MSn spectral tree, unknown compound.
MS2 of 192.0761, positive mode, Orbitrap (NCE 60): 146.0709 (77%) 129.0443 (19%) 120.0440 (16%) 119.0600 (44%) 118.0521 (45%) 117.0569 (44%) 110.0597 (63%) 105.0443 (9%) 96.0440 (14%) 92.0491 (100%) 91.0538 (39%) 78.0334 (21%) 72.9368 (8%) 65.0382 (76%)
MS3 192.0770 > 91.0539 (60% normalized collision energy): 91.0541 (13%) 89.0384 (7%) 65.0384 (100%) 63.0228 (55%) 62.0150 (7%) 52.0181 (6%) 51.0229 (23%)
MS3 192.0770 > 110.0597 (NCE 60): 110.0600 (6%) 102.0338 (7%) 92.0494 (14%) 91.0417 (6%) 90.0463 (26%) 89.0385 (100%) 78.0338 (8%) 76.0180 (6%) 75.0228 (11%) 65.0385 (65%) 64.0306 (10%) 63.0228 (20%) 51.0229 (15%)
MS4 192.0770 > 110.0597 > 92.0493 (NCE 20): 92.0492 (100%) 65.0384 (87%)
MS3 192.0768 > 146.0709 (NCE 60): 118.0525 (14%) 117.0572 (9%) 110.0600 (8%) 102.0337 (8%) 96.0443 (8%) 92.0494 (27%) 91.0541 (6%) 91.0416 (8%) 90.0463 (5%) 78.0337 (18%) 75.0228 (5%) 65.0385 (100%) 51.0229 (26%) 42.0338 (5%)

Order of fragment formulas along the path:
C9H10N3O2+ -(CH2O2)-> C8H8N3+
Adduct	[M+H]+
Formula	C9H9N3O2
Smiles	Cc1nn(CC(=O)O)c2ncccc12
